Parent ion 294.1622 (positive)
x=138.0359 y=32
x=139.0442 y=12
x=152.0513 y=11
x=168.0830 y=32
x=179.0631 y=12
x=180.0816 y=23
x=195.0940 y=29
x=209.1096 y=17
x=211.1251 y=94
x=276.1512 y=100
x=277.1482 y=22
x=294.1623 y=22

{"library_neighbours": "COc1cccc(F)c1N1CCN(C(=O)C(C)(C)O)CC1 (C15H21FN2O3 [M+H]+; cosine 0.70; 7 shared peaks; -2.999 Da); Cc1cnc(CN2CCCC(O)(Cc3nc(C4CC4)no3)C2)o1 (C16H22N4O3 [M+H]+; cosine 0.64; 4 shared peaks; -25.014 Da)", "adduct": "[M+H]+", "neutral_mass": "293.1540", "candidate_formulas": "C13H25FNO3P (-2.3 ppm), C15H20FN3O2 (+3.3 ppm), C10H21ClFN7 (+6.2 ppm), C12H24FN3O2S (-8.2 ppm), C8H17F2N9O (+8.6 ppm); 17 CHNOPSFCl formulas within 10 ppm", "formula": "C15H20FN3O2", "fragments": "276.1512 C15H19FN3O+, 211.1251 C11H16FN2O+, 209.1096 C11H14FN2O+, 195.0940 C10H12FN2O+, 180.0816 C10H11FNO+, 168.0830 C9H11FNO+, 139.0442 C7H6FNO+, 138.0359 C7H5FNO+", "rdbe": "7", "smiles": "COc1cc(F)ccc1N1CCN(C(=O)C2(N)CC2)CC1", "instrument": "Bruker timsTOF Pro 2", "collision_energy": "20/40/60 eV combined", "ccs": "169.5"}
